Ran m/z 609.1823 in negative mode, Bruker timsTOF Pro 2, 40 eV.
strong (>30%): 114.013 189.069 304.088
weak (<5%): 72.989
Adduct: [2M-H]-
Neutral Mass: 305.0946
Formula: C13H15N5O2S
Precursor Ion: C26H29N10O4S2-
Fragments: 114.013 C3H4N3S-
Smiles: CNC(=O)c1cccc(CNC(=O)Nc2nnc(C)s2)c1
